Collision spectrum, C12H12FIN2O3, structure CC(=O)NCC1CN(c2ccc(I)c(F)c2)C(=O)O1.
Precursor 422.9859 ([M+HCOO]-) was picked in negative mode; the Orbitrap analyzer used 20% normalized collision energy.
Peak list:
>30%: 332.9905 [C11H11FIN2O-],44.9976 [CHO2-]
5-30%: 107.0166
